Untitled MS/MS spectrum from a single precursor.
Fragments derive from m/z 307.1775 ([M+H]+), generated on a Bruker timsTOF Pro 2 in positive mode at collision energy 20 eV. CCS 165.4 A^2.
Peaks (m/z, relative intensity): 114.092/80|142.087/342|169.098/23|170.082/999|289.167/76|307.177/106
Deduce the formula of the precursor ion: C15H23N4O3+
Assign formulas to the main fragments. 289.167 C15H21N4O2+; 170.082 C8H12NO3+; 142.087 C7H12NO2+; 114.092 C6H12NO+
Which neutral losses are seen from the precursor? H2O (water) to 289.167
Best-fit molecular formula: C15H22N4O3
Count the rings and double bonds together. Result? 7
Which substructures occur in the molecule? amide; lactam; alcohol
Can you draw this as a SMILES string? Cc1cnc(CCNC(=O)CN2CCCCC(O)C2=O)cn1
Identity: 2-(3-hydroxy-2-oxoazepan-1-yl)-N-[2-(5-methylpyrazin-2-yl)ethyl]acetamide
